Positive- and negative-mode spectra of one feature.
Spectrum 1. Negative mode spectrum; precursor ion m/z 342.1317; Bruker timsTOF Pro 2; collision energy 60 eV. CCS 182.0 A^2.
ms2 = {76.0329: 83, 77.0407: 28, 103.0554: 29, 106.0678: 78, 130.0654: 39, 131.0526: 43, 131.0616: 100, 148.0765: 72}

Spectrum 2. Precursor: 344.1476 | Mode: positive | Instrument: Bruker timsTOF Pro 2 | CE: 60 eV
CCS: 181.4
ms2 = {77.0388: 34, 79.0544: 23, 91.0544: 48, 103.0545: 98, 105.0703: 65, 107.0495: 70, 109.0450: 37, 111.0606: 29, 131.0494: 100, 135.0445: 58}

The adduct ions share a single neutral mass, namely 343.1390 from 342.1317 as [M-H]-, 343.1403 from 344.1476 as [M+H]+.
Write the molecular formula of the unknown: C17H20F3NO3. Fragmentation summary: from the [M-H]- precursor, 148.0765 C9H10NO-; 130.0654 C9H8N-; 103.0554 C8H7-. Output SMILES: O=C(CCc1ccc(C(=O)O)cc1)NC1CCCC(C(F)(F)F)C1. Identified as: 4-(2-{[3-(trifluoromethyl)cyclohexyl]carbamoyl}ethyl)benzoic acid.
